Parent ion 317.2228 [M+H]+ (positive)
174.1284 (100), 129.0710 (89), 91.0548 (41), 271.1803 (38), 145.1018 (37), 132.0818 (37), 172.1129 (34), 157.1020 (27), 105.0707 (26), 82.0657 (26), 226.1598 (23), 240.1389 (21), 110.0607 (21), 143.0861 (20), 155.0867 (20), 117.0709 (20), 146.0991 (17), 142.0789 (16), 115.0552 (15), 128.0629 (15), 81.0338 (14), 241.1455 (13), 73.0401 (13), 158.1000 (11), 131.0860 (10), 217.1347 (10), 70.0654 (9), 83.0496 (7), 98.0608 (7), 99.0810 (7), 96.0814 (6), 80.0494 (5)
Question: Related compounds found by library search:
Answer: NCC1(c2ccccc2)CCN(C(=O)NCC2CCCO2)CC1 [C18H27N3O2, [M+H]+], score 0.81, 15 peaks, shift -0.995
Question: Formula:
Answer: C19H28N2O2
Question: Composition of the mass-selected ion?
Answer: C19H29N2O2+
Question: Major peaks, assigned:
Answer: 174.1284 C12H16N+; 129.0710 C10H9+; 91.0548 C7H7+
Question: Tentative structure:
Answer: C1CC(CN)(c2ccccc2)CCN1C(=O)C(OCC)C1CC1
Question: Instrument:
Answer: Bruker timsTOF Pro 2
Question: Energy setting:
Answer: 40 eV
Question: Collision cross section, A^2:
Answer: 177.8
